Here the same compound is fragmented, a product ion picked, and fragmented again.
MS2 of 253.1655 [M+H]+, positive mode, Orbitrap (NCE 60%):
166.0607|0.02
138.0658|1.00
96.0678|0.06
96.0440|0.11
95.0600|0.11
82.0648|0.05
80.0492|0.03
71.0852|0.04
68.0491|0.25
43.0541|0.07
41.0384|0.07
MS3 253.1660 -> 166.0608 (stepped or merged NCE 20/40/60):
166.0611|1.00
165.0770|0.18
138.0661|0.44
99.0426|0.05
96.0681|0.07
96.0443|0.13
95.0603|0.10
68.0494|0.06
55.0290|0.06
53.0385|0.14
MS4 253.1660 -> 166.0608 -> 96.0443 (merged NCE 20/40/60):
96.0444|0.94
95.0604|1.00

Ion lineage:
C12H21N4O2+ -(C5H13N)-> C7H8N3O2+ -(C2H2N2O)-> C5H6NO+
FORMULA: C12H20N4O2
SMILES: C(CNC(=O)C1CCn2c(n[nH]c2=O)C1)C(C)C
